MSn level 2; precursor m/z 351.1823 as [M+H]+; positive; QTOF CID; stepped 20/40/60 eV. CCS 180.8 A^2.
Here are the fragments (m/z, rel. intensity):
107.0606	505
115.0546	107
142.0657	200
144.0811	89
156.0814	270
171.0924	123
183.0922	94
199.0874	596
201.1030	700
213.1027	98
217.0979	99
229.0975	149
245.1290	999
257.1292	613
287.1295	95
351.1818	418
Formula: C20H22N4O2. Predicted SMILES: c1(C(=O)OCC)c(N(C)CCc2cnccn2)nc2ccccc2c1C.
